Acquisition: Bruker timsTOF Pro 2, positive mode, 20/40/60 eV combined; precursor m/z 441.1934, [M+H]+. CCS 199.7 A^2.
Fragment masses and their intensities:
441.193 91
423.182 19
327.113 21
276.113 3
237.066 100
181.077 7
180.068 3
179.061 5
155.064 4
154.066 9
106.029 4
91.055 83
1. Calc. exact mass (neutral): 440.1848
2. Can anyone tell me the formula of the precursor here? C26H25N4O3+
3. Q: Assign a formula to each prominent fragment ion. 423.182 C26H23N4O2+; 237.066 C14H9N2O2+; 181.077 C12H9N2+; 154.066 C11H8N+; 91.055 C7H7+
4. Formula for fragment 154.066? C11H8N+
5. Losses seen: H2O (water) to 423.182
6. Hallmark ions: 91.055 = benzyl/tropylium
7. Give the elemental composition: C26H24N4O3
8. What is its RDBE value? 17
9. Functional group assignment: amide, lactam, benzene ring, furan, pyrazole
10. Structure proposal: O=C(NCC1CC(=O)N(Cc2ccccc2)C1)c1cc(-c2ccco2)nn1-c1ccccc1
